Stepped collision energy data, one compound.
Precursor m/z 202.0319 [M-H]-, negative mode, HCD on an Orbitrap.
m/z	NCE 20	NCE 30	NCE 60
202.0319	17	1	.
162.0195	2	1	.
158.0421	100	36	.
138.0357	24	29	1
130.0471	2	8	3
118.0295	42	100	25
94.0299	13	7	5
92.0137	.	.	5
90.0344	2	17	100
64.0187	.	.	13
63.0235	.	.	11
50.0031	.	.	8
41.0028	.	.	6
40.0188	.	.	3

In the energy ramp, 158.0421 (C7H6F2NO-) starts as the base peak and 90.0344 (C6H4N-) ends as it.
{"fragments": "158.0421 C7H6F2NO-, 138.0357 C7H5FNO-, 118.0295 C7H4NO-, 94.0299 C5H4NO-, 90.0344 C6H4N-, 64.0187 C4H2N-", "formula": "C8H7F2NO3", "smiles": "O=C(O)c1ccn(CC(F)F)c(=O)c1"}
